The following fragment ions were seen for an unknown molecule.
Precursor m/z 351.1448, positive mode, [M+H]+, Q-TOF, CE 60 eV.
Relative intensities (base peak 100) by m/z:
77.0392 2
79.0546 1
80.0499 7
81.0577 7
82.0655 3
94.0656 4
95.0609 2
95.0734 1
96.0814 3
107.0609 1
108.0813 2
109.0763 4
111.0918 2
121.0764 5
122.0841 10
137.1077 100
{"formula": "C14H18F4N4O2", "groups": "pyrazole", "smiles": "Cc1nn(C)c(C)c1C(C)c1nc(COCC(F)(F)C(F)F)no1"}
